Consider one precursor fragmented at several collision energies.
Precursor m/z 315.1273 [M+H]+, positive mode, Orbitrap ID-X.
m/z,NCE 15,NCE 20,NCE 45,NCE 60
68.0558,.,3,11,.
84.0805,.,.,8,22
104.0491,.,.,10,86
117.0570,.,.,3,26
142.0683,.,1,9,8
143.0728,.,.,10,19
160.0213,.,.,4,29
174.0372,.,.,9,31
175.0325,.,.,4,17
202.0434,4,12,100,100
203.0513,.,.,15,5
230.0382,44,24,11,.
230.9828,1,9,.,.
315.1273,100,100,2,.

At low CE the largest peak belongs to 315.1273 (C16H19N4OS+); by high CE, 202.0434 (C10H8N3S+) is largest.
{"fragments": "230.0382 C11H8N3OS+; 202.0434 C10H8N3S+; 84.0805 C5H10N+", "formula": "C16H18N4OS", "smiles": "O=C(CSc1ccc(-c2ccncc2)nn1)N1CCCCC1"}
